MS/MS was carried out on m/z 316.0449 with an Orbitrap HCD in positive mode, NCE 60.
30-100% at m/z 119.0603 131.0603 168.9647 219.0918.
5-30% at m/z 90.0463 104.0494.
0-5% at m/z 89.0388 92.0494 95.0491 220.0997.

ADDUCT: [M+H]+
FORMULA: C15H14BrN3
SMILES: Brc1ccc(CNCc2nc3ccccc3[nH]2)cc1
